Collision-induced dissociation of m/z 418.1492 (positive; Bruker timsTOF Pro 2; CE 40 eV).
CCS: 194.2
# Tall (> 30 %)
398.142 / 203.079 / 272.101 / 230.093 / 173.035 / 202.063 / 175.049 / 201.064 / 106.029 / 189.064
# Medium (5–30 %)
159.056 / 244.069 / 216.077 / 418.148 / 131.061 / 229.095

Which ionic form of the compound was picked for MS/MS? [M+H]+. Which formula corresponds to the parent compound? C20H18F3N5O2. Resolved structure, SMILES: c1ccc(-c2cc(C(=O)N3CCCN(c4ccc(C(F)(F)F)cn4)CC3)no2)cn1.
